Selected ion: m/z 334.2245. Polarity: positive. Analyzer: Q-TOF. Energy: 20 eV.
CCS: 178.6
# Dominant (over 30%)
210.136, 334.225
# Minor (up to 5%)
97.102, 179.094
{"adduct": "[M+H]+", "formula": "C17H27N5O2", "precursor_ion": "C17H28N5O2+", "smiles": "CNC(=O)c1nc(C2CCN(C(=O)CC3CCCC3C)CC2)n[nH]1"}
